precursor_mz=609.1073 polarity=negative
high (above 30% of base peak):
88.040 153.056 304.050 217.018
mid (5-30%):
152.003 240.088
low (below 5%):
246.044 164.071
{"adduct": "[2M-H]-", "formula": "C11H15NO7S", "fragments": "304.050 C11H14NO7S-; 217.018 C8H9O5S-; 153.056 C8H9O3-; 152.003 C3H6NO4S-; 88.040 C3H6NO2-", "groups": "carboxylic acid; ester; methoxy; sulfonamide; furan", "smiles": "COC(=O)c1c(C)oc(C)c1S(=O)(=O)N(C)CC(=O)O", "name": "2-[N-methyl-4-(methoxycarbonyl)-2,5-dimethylfuran-3-sulfonamido]acetic acid", "instrument": "Bruker timsTOF Pro 2", "collision_energy": "40 eV", "ccs": "222.5"}
